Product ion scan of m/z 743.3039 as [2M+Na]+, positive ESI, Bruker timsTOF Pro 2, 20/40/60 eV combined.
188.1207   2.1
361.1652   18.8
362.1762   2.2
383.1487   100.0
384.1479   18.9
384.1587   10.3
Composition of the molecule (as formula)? C21H20N4O2
